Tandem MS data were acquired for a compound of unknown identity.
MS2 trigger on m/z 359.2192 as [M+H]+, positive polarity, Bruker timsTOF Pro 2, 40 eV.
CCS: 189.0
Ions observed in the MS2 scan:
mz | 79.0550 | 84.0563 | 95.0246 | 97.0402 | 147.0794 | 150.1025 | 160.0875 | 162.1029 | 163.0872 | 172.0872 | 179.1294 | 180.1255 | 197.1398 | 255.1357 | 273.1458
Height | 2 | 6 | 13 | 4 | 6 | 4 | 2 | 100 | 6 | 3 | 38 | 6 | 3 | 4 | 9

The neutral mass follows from [M+H]+ as 359.2192 - 1.0073 = 358.2119 Da.
Elemental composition C18H26N6O2 (+0.6 ppm, RDBE 9), picked from 40 formulas within 10 ppm.
Formulas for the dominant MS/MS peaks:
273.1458 C13H17N6O+, loss of C5H10O
179.1294 C9H15N4+, loss of C9H12N2O2
163.0872 C9H11N2O+, loss of C9H16N4O
162.1029 C9H12N3+, loss of C9H15N3O2
97.0402 C4H5N2O+, loss of C14H22N4O
95.0246 C4H3N2O+, loss of C14H24N4O
84.0563 C3H6N3+, loss of C15H21N3O2
For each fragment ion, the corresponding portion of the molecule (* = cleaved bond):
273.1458 *C1CC(c2nncn2C)CC1CNC(=O)c1ccnn1*
179.1294 *NCC1CC(c2nncn2C)CC1*
163.0872 *C(=O)c1ccnn1CC1CCC1
162.1029 *CC1CC(c2nncn2C)CC1*
It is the C18H26N6O2 compound drawn as Cn1cnnc1C1CC(O)C(CNC(=O)c2ccnn2CC2CCC2)C1.
